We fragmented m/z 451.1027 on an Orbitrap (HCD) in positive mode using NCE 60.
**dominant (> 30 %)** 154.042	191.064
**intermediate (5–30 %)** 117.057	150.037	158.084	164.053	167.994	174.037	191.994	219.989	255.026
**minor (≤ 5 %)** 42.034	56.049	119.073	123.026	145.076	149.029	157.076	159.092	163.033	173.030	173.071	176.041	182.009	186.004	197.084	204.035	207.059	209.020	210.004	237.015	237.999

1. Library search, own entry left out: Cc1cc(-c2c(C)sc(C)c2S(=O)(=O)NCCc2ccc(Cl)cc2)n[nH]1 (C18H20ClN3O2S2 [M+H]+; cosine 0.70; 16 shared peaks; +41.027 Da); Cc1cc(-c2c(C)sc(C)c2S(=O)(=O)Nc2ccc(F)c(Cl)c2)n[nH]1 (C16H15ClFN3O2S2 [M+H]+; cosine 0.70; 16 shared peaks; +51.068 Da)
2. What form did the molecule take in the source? [M+H]+
3. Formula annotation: C20H23ClN4O2S2
4. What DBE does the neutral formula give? 11
5. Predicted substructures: aniline nitrogen, sulfonamide, benzene ring, piperazine, thiophene, pyrazole, aryl chloride
6. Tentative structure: Cc1cc(-c2c(C)sc(C)c2S(=O)(=O)N2CCN(c3cccc(Cl)c3)CC2)n[nH]1
7. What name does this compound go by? 1-(3-CHLOROPHENYL)-4-{[2,5-DIMETHYL-4-(3-METHYL-1H-PYRAZOL-5-YL)THIOPHEN-3-YL]SULFONYL}PIPERAZINE
